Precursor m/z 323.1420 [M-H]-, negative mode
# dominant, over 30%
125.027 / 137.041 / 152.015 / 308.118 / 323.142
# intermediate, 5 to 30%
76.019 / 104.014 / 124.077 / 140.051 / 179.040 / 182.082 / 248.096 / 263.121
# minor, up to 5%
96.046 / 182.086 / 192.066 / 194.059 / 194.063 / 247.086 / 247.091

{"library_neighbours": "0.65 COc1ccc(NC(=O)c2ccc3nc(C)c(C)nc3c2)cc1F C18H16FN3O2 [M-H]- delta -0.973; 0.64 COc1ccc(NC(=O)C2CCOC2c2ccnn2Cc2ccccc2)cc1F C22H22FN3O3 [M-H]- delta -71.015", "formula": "C16H21FN2O4", "smiles": "COC(=O)C1CCCN1CCC(=O)Nc1ccc(OC)c(F)c1", "name": "methyl 1-{2-[(3-fluoro-4-methoxyphenyl)carbamoyl]ethyl}pyrrolidine-2-carboxylate", "instrument": "Bruker timsTOF Pro 2", "collision_energy": "stepped 20/40/60 eV", "ccs": "179.6"}
